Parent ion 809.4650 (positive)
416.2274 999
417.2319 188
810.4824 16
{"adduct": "[2M+Na]+", "neutral_mass": "393.2376", "formula": "C19H31N5O4", "precursor_ion": "C38H62N10NaO8+", "instrument": "Bruker timsTOF Pro 2", "collision_energy": "20 eV", "ccs": "278.9"}
